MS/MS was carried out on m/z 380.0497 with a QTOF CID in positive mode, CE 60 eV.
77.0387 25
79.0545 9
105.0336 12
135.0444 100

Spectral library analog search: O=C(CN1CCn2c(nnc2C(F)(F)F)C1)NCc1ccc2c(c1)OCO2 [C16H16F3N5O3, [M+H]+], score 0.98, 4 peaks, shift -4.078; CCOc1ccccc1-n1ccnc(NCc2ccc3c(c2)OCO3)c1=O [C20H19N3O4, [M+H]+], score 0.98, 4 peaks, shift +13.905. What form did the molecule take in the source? [M+H]+. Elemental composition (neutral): C17H18BrNO4. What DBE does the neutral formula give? 9. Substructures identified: alcohol, secondary amine, benzene ring, aryl bromide. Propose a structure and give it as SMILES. OC(CNCc1ccc2c(c1)OCO2)COc1ccc(Br)cc1.
